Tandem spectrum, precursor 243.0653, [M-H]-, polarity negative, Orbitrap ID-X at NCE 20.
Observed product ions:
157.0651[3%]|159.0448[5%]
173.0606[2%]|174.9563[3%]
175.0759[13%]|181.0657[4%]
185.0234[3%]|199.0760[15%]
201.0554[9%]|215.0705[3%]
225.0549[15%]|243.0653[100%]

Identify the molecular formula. C14H12O4
Tentative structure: Oc1cc(O)cc(C=Cc2ccc(O)cc2O)c1
Assigned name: Oxyresveratrol
